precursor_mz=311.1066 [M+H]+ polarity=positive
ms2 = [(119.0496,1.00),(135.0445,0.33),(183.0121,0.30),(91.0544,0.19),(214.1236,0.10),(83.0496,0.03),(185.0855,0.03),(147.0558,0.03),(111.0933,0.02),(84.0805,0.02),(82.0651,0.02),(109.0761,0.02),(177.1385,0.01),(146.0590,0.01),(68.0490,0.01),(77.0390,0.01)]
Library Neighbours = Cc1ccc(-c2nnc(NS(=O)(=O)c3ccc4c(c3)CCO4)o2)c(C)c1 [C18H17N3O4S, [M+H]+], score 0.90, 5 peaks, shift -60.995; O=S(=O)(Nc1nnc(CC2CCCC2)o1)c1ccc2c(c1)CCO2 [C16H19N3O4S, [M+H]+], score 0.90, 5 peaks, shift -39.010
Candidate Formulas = C14H18N2O4S (+1.9 ppm), C13H20ClFO5 (+3.2 ppm), C12H20FO6P (+3.8 ppm), C19H15FO3 (-3.9 ppm), C9H18F4N2O3S (+6.1 ppm); 55 CHNOPSFCl formulas within 10 ppm
Formula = C14H18N2O4S
Diagnostic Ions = 91.0544 = benzyl/tropylium
Rdbe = 7
Smiles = CC1CN(S(=O)(=O)c2ccc3c(c2)CCO3)CC1C(N)=O
Instrument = Bruker timsTOF Pro 2
Collision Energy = 40 eV
Ccs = 167.4
